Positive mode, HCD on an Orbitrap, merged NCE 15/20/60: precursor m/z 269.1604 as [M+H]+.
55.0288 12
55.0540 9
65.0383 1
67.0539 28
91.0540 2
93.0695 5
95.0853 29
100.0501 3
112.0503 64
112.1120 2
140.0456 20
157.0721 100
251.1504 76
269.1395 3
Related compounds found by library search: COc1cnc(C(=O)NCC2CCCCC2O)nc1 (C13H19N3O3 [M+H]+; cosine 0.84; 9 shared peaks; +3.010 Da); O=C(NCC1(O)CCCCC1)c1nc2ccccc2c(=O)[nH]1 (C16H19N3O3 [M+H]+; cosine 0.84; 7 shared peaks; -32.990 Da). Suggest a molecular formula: C12H20N4O3. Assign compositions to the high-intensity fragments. 251.1504 C12H19N4O2+, 157.0721 C5H9N4O2+, 112.0503 C4H6N3O+. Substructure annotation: amide; alcohol. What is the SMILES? Cn1cnn(CC(=O)NCC2(O)CCCCC2)c1=O.
